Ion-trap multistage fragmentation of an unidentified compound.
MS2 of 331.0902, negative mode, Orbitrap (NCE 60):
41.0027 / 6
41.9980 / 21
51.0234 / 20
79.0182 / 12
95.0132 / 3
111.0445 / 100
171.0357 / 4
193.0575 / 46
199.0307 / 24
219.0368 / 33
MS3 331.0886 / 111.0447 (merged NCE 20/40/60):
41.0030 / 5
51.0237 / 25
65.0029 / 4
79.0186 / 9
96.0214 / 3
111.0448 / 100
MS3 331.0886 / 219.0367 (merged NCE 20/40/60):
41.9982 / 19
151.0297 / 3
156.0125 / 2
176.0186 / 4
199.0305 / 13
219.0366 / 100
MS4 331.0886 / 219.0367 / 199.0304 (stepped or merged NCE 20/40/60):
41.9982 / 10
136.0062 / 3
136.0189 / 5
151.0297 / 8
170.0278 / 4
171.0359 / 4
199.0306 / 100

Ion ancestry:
C17H13F2N2O3-, minus C11H6F2N2O gives C6H7O2-
C17H13F2N2O3-, minus C3H9FO3 gives C14H4FN2-, minus FH gives C14H3N2-
{"adduct": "[M-H]-", "formula": "C17H14F2N2O3", "class": "Haloquinolines", "smiles": "COCc1ccc(C(=O)Nc2cc(C)nc3c(F)cc(F)cc23)o1"}
